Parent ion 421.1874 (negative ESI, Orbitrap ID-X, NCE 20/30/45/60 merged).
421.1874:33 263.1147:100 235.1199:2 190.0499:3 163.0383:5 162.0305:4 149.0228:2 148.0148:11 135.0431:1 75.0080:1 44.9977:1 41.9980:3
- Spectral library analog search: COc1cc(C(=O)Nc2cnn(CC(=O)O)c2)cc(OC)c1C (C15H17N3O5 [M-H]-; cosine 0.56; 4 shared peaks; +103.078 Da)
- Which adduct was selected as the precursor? [M-H]-
- What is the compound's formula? C23H26N4O4
- Functional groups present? lactam; methoxy; tertiary amine; urea; benzene ring; morpholine
- Propose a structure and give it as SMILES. COc1ccc2ccccc2c1C1NC(=O)NC2=C1C(=O)N(CCN1CCOCC1)C2
